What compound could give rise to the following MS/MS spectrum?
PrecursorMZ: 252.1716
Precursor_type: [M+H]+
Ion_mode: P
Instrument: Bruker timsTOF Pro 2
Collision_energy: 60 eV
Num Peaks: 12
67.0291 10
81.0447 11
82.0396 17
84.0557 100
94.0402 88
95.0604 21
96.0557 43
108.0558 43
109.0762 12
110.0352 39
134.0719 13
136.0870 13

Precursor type [M+H]+; M(neutral) = 252.1716 - 1.0073 = 251.1643 Da.
Filtering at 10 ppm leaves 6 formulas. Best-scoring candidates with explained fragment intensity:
C10H22FN3O3 -0.8 ppm, 0%
C11H26NO3P -2.8 ppm, 0%
C12H26ClNO2 -3.5 ppm, 0%
C13H21N3O2 +3.8 ppm, 96%
C8H22ClN7 +7.2 ppm, 9%
Best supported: C13H21N3O2, mass error +3.8 ppm, RDBE 5.
Identify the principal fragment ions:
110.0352 C4H4N3O+, loss of C9H18O
108.0558 C5H6N3+, loss of C8H16O2
96.0557 C4H6N3+, loss of C9H16O2
95.0604 C5H7N2+, loss of C8H15NO2
94.0402 C4H4N3+, loss of C9H18O2
84.0557 C3H6N3+, loss of C10H16O2
82.0396 C3H4N3+, loss of C10H18O2
Parts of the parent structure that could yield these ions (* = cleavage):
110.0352 *C(=O)Nc1ccn(*)n1
108.0558 *CCn1ccc(N*)n1
96.0557 *Cn1ccc(N*)n1
95.0604 *CCn1ccc(*)n1
The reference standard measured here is 1-hydroxy-N-[1-(3-methylbutyl)-1H-pyrazol-3-yl]cyclobutane-1-carboxamide, C13H21N3O2, CC(C)CCn1ccc(NC(=O)C2(O)CCC2)n1.
